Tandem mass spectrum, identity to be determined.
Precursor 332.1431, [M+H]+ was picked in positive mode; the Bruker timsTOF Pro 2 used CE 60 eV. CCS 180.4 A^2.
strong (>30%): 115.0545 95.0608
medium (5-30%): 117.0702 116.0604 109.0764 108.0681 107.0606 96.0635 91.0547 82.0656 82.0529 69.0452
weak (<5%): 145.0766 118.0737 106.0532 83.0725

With [M+H]+ as the ion type, we get M = 332.1431 - 1.0073 = 331.1358.
Candidates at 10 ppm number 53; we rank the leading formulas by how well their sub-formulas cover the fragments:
C17H21N3O2S +1.1 ppm, 94%
C14H22FN3O3S -2.3 ppm, 94%
C14H19F2N3O4 +4.4 ppm, 94%
C15H15F2N7 +0.4 ppm, 93%
Coverage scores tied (C17H21N3O2S, C14H19F2N3O4); formula set to C17H21N3O2S (+1.1 ppm, RDBE 9).
Working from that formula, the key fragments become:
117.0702 C9H9+, loss of C8H13N3O2S
115.0545 C9H7+, loss of C8H15N3O2S
109.0764 C6H9N2+, loss of C11H13NO2S
108.0681 C6H8N2+, loss of C11H14NO2S
95.0608 C5H7N2+, loss of C12H15NO2S
91.0547 C7H7+, loss of C10H15N3O2S; benzyl/tropylium
82.0656 C5H8N+, loss of C12H14N2O2S
82.0529 C4H6N2+, loss of C13H16NO2S
69.0452 C3H5N2+, loss of C14H17NO2S
Annotated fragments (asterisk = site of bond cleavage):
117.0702 *c1ccc2c(c1)CCC2
115.0545 *c1ccc2c(c1)CCC2
82.0656 *C1CCN(*)CC1
82.0529 *C(*)c1ncc[nH]1
We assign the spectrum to 1-(2,3-dihydro-1H-indene-5-sulfonyl)-4-(1H-imidazol-2-yl)piperidine, formula C17H21N3O2S, SMILES O=S(=O)(c1ccc2c(c1)CCC2)N1CCC(c2ncc[nH]2)CC1.
